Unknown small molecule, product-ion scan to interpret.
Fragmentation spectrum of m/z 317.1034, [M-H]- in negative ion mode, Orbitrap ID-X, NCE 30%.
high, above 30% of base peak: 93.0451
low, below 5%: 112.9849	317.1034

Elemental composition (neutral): C18H14N4O2
Structural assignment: O=C(Nc1ccccc1C(=O)Nc1ccccn1)c1cccnc1
